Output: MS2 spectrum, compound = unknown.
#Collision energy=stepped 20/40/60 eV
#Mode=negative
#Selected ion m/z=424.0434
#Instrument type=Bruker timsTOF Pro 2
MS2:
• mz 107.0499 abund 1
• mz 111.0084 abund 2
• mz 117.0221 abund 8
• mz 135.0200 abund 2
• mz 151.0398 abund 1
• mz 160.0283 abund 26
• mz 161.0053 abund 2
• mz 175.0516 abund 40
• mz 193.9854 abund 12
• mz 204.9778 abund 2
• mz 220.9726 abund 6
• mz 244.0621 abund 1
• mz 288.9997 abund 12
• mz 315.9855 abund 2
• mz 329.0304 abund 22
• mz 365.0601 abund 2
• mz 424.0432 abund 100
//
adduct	[M-H]-
formula	C20H15N3O4S2
smiles	COc1ccc(C(=O)Nc2nc(-c3cccs3)c(NC(=O)c3ccco3)s2)cc1
